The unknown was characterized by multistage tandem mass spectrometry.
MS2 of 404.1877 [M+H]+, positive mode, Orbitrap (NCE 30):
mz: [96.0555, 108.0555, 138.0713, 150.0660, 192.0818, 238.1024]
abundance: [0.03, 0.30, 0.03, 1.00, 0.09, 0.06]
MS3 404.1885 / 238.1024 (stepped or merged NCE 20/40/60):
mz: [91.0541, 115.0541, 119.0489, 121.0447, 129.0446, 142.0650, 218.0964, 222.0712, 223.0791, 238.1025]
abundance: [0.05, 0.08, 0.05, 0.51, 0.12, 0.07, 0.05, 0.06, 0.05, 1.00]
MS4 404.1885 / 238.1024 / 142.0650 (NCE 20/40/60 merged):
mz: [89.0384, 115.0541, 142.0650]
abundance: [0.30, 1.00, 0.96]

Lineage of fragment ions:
C23H23FN5O+, minus C7H10N4O gives C16H13FN+, minus C6H5F gives C10H8N+
FORMULA: C23H22FN5O
SMILES: O=C(CCNc1ncccn1)NCC(c1ccc(F)cc1)c1c[nH]c2ccccc12
